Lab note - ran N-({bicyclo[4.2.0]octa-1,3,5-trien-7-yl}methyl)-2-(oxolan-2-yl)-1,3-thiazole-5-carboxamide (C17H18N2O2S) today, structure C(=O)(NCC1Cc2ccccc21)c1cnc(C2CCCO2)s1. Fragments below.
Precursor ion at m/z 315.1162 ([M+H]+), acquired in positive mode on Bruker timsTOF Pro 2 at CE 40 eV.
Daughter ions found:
strong, > 30 %: [138.038 [C7H8NS+] / 136.022 [C7H6NS+] / 123.014 [C6H5NS+]]
medium, 5–30 %: [138.001 [C6H4NOS+] / 126.038 [C6H8NS+] / 117.070 [C9H9+] / 141.070 / 98.006 [C4H4NS+] / 86.006 [C3H4NS+] / 152.017 [C7H6NOS+] / 297.106 [C17H17N2OS+] / 115.054 [C9H7+]]
CCS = 177.1
